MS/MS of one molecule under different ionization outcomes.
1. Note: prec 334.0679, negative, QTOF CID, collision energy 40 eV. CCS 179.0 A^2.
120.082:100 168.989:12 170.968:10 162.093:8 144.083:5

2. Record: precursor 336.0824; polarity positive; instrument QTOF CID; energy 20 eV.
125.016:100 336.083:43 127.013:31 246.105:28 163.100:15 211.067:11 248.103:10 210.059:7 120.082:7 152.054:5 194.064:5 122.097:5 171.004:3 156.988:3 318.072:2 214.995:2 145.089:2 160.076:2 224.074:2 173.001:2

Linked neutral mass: 335.0752 from 334.0679 as [M-H]-; 335.0751 from 336.0824 as [M+H]+
1. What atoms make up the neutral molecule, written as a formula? C17H18ClNO2S
2. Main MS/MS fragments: from the [M-H]- precursor, 170.968 C7H4ClOS-, 168.989 C8H6ClS-, 162.093 C10H12NO-, 144.083 C10H10N-, 120.082 C8H10N-
3. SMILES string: c1ccc(Cl)cc1CS(=O)CC(=O)Nc1c(C)cccc1C
